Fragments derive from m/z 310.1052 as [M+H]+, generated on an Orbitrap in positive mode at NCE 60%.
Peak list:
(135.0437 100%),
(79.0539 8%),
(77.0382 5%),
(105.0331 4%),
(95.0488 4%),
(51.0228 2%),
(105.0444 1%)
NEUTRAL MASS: 309.0977
DIAGNOSTIC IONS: 135.0437 = methylenedioxybenzyl or methoxybenzoyl, 77.0382 = phenyl
FORMULA: C16H14F3NO2
RDBE: 9
SMILES: FC(F)(F)c1ccccc1CNCc1ccc2c(c1)OCO2
